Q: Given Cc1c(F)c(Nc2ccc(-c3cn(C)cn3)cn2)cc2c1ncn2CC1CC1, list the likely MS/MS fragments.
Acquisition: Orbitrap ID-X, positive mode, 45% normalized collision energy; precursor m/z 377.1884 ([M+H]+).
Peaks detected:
303.1356:999[C17H15N6+] 357.1824:528[C21H21N6+] 302.1280:424[C17H14N6+] 315.1358:394[C18H15N6+] 323.1418:353[C17H16FN6+] 377.1890:351[C21H22FN6+] 173.0825:334[C9H9N4+] 307.1107:214[C16H12FN6+] 55.0543:144[C4H7+] 335.1418:136[C18H16FN6+] 316.1431:131[C18H16N6+] 321.1264:117[C17H14FN6+] 146.0713:51[C8H8N3+] 334.1338:45[C18H15FN6+] 342.1593:45[C20H18N6+] 322.1338:45[C17H15FN6+] 329.1509:43[C19H17N6+] 333.1260:32[C18H14FN6+] 301.1208:31[C17H13N6+] 105.0449:25
